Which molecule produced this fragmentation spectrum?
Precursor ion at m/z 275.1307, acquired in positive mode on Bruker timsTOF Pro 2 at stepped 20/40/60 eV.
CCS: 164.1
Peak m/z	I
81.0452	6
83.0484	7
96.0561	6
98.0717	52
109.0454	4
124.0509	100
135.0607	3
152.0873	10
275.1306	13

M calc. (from [M+H]+): 275.1307 - 1.0073 = 274.1234 Da
Considering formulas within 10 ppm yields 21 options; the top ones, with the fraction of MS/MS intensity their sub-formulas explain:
C14H15FN4O +1.6 ppm, 96%
C11H16F2N4O2 -2.6 ppm, 96%
C9H18N6O2S +8.1 ppm, 92%
Both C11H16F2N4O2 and C14H15FN4O rationalize the MS/MS pattern to the same extent, and the correct formula is C14H15FN4O (+1.6 ppm, RDBE 9).
Main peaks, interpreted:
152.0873 C9H11FN+, loss of C5H5N3O
135.0607 C9H8F+, loss of C5H8N4O
124.0509 C5H6N3O+, loss of C9H10FN
109.0454 C7H6F+, loss of C7H10N4O; fluorobenzyl
98.0717 C4H8N3+, loss of C10H8FNO
96.0561 C4H6N3+, loss of C10H10FNO
81.0452 C4H5N2+, loss of C10H11FN2O
Fragment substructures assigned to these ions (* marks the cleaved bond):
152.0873 *NC1CC1c1ccc(F)cc1
135.0607 *C1CC1c1ccc(F)cc1
124.0509 *C(=O)Nc1ccnn1C
109.0454 *C(*)c1ccc(F)cc1
Identified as Cn1nccc1NC(=O)NC1CC1c1ccc(F)cc1 (molecular formula C14H15FN4O).
